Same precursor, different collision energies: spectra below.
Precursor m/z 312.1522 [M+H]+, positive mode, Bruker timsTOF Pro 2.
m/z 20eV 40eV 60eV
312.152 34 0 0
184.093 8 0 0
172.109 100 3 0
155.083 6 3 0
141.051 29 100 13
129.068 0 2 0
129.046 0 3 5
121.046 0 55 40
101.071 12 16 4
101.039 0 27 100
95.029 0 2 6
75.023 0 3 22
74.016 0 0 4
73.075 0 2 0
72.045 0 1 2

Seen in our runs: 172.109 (C7H14N3O2+) tops the low-energy scan, 101.039 (C8H5+) tops the high-energy scan.
Which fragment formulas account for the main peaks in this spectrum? 172.109 C7H14N3O2+, 141.051 C8H7F2+, 101.071 C4H9N2O+, 101.039 C8H5+, 75.023 C6H3+. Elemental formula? C15H19F2N3O2. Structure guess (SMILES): CC(c1cc(F)ccc1F)N(C)CC(=O)N1CCNC(=O)C1.
